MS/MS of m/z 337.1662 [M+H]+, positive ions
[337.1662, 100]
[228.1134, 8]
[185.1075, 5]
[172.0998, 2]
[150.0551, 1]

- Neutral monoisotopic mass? 336.1586
- Which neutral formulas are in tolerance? C19H20N4O2 (+0.9 ppm), C9H21FN10OS (-4.6 ppm), C14H20F4N4O (+4.8 ppm); 23 CHNOPSFCl formulas within 5 ppm
- Formula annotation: C19H20N4O2
- Top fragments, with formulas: 228.1134 C13H14N3O+; 185.1075 C12H13N2+
- Assigned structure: Cn1nccc1-c1ccc(CCNC(=O)c2cc(C3CC3)on2)cc1
- Which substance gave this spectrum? 5-cyclopropyl-N-{2-[4-(1-methyl-1H-pyrazol-5-yl)phenyl]ethyl}-1,2-oxazole-3-carboxamide
- Instrument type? Orbitrap ID-X
- Collision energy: 20% (normalized)
